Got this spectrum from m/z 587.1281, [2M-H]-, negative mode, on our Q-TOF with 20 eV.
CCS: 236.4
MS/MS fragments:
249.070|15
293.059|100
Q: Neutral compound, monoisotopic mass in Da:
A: 294.0674
Q: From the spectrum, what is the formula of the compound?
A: C13H14N2O4S
Q: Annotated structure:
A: c1(C(C)C)ncc(C(=O)NCc2ccc(C(=O)O)o2)s1
Q: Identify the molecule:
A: 5-({[2-(propan-2-yl)-1,3-thiazol-5-yl]formamido}methyl)furan-2-carboxylic acid
